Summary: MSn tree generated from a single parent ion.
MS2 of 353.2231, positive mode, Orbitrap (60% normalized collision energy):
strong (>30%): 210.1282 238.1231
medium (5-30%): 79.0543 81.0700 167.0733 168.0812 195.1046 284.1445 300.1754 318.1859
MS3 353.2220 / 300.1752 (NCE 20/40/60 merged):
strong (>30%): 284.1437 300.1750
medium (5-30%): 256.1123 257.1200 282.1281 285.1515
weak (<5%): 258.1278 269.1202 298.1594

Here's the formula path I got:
C22H29N2O2+, minus H7NO2 gives C22H22N+
Ionization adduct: [M+H]+. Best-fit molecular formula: C22H28N2O2. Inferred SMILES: CC(C)c1ccc(-c2ccc(NC3CCC(O)CC3)c(C(N)=O)c2)cc1. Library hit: Grp94 Inhibitor-1.
